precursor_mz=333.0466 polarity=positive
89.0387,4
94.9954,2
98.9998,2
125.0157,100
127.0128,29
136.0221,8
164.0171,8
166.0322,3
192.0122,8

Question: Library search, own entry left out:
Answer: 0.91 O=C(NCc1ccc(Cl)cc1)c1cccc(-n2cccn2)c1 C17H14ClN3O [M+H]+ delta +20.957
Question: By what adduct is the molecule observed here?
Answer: [M+H]+
Question: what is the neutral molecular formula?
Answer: C16H13ClN2O2S
Question: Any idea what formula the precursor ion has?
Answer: C16H14ClN2O2S+
Question: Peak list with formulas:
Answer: 192.0122 C9H6NO2S+; 136.0221 C7H6NS+; 125.0157 C7H6Cl+
Question: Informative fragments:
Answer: 125.0157 = chlorobenzyl
Question: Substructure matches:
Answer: amide, benzene ring, furan, thiazole, aryl chloride
Question: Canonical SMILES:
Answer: Cc1nc(-c2cc(C(=O)NCc3ccc(Cl)cc3)co2)cs1
Question: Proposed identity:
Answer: N-[(4-chlorophenyl)methyl]-5-(2-methyl-1,3-thiazol-4-yl)furan-3-carboxamide
Question: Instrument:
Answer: Bruker timsTOF Pro 2
Question: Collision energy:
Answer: 40 eV
Question: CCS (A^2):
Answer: 189.4
